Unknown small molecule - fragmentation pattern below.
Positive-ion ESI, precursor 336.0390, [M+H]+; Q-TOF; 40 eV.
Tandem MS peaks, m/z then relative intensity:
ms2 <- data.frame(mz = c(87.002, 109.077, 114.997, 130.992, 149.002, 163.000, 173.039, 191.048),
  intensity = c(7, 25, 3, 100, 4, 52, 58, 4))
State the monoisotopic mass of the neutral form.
335.0307
Formula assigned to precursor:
C12H13ClF2N3O2S+
Determine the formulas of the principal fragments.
173.039 C6H9N2O2S+; 130.992 C3H3N2O2S+; 87.002 C2H3N2S+
Propose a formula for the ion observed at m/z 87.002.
C2H3N2S+
Proposed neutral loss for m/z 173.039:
C6H4ClF2N
Suggest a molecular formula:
C12H12ClF2N3O2S
Q: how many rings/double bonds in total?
7
Identify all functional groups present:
aniline nitrogen; sulfonamide; benzene ring; imidazole; aryl fluoride; aryl chloride
Give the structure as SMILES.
c1(S(=O)(=O)Nc2cc(F)c(F)cc2Cl)cn(C(C)C)cn1
